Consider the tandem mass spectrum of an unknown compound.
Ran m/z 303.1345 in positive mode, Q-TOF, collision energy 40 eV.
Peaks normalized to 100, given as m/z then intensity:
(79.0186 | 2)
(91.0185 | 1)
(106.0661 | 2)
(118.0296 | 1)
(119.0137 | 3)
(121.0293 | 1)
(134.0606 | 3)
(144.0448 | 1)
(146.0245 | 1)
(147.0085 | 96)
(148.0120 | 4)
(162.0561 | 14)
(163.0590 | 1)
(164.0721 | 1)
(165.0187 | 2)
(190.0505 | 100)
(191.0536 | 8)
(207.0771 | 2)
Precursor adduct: [M+H]+. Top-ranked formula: C16H18N2O4. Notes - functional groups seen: amide; lactam; alcohol; benzene ring; piperidine. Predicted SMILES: O=C1NCCOc2ccc(C(=O)N3CCC4(O)CC4C3)cc21.
